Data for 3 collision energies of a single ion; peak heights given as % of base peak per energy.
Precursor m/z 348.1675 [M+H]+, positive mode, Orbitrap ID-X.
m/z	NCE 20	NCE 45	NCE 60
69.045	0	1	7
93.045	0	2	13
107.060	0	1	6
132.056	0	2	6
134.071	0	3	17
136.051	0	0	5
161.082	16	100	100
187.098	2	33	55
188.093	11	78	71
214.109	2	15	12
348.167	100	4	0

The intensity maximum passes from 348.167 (C17H18N9+) at low energy to 161.082 (C8H9N4+) at high energy.
fragments: 214.109 C11H12N5+, 188.093 C9H10N5+, 187.098 C10H11N4+, 161.082 C8H9N4+, 134.071 C7H8N3+
formula: C17H17N9
smiles: c1cnn(-c2cc(N3CCN(c4nccn5nccc45)CC3)ncn2)c1
